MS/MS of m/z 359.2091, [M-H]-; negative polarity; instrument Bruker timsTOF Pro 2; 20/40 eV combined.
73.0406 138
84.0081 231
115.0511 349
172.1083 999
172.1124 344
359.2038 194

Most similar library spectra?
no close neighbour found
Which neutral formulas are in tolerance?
C19H28N4O3 (+0.7 ppm), C16H29FN4O4 (-2.5 ppm), C13H29N8O2P (+3.5 ppm), C12H25FN10O2 (+4.9 ppm), C13H30F2N4O5 (-5.7 ppm); 28 CHNOPSFCl formulas within 10 ppm
Formula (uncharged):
C19H28N4O3
Identify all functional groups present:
urea, benzene ring, morpholine
Enter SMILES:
CNC(=O)NCC1CN(C(=O)NCC2(c3ccccc3)CCC2)CCO1
